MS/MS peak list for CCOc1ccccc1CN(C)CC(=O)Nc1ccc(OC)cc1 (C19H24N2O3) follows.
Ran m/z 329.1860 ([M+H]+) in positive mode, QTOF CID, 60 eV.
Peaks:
peak_list <- data.frame(productMz = c(65.039, 77.039, 79.054, 91.054, 107.049, 107.086, 115.054, 135.081),
  height = c(0.054, 0.176, 0.123, 1.000, 0.229, 0.036, 0.053, 0.036),
  annotation = c("C5H5+", "C6H5+", "C6H7+", "C7H7+", "C7H7O+", "C8H11+", "C9H7+", "C9H11O+"))
CCS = 178.6
